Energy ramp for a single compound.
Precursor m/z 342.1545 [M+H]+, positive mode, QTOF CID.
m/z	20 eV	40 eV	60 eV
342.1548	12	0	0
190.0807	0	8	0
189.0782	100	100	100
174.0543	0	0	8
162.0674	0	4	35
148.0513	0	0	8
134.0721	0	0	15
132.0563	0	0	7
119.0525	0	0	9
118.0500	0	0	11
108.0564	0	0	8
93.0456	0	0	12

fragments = 189.0782 C9H9N4O+, 162.0674 C8H8N3O+
formula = C15H18F3N5O
smiles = Cc1nn(C)c(-n2cccn2)c1C(=O)N1CCC(C(F)(F)F)CC1
